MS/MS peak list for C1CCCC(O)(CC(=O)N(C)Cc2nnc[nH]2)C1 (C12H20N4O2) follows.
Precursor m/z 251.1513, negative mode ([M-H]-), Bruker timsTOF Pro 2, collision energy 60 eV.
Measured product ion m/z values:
(68.0232 3.1)
(72.0448 30.8)
(81.0323 100.0)
(82.0397 5.6)
(93.0202 4.6)
(109.0503 6.2)
(111.0665 42.4)
Collision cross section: 179.8
